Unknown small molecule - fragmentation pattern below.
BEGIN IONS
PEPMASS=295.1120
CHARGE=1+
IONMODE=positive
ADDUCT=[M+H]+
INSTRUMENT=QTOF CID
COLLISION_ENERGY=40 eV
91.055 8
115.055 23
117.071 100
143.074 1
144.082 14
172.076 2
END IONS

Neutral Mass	294.1038
Fragments	144.082 C10H10N+; 91.055 C7H7+
Formula	C14H18N2O3S
Rdbe	7
Smiles	CCCS(=O)(=O)NCc1coc(-c2ccc(C)cc2)n1
